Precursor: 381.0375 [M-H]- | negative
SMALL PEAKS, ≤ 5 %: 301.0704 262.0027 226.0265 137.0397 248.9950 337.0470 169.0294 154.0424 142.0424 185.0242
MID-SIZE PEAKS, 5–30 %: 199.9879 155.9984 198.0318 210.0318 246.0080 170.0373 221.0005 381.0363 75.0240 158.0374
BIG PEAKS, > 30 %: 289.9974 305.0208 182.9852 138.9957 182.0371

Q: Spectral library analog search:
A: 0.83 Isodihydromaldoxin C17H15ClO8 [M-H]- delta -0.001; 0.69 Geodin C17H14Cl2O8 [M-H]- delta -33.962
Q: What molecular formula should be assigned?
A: C17H15ClO8
Q: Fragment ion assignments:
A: 305.0208 C15H10ClO5-, 289.9974 C14H7ClO5-, 199.9879 C8H5ClO4-, 182.9852 C8H4ClO3-, 138.9957 C7H4ClO-
Q: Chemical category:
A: Diphenylethers
Q: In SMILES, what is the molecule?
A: COC(=O)c1cc(O)cc(OC)c1Oc1c(Cl)c(C)cc(O)c1C(=O)O
Q: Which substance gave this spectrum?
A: 3-chloro-6-hydroxy-2-(4-hydroxy-2-methoxy-6-methoxycarbonylphenoxy)-4-methylbenzoic acid
Q: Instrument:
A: Orbitrap ID-X, MSn scans merged into one pseudo-MS2
Q: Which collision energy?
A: merged NCE 20/30/40/60
